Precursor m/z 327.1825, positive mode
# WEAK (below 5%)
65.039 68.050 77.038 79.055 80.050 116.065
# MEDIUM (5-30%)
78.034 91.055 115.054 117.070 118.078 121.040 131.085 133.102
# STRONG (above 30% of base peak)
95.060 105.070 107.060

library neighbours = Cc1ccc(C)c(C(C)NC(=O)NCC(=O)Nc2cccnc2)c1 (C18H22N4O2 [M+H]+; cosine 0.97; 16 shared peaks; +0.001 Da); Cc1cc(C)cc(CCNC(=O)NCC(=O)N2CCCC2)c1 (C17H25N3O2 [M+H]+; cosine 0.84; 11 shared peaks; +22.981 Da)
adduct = [M+H]+
formula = C18H22N4O2
rdbe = 10
groups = amide; urea; benzene ring; pyridine
smiles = Cc1cc(C)cc(C(C)NC(=O)NCC(=O)Nc2cccnc2)c1
instrument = Bruker timsTOF Pro 2
collision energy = 60 eV
ccs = 184.2
